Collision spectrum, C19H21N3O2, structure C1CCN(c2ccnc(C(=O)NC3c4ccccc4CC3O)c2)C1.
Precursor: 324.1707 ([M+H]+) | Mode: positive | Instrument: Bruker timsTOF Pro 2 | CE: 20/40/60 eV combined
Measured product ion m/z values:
77.039;9 [C6H5+] 79.054;9 [C6H7+] 91.055;6 [C7H7+] 103.055;8 [C8H7+] 105.070;25 [C8H9+] 115.055;10 [C9H7+] 120.081;4 [C8H10N+] 132.075;6 133.065;44 [C9H9O+] 147.092;100 [C9H11N2+] 174.103;4 [C10H12N3+] 175.087;6 [C10H11N2O+] 192.114;76 [C10H14N3O+] 193.109;16 306.161;17 [C19H20N3O+] 324.171;53 [C19H22N3O2+]
